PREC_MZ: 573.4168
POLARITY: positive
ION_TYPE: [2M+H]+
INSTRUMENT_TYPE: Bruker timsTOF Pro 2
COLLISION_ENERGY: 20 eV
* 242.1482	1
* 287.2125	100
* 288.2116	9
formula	C18H26N2O
fragments	287.2125 C18H27N2O+
rdbe	7
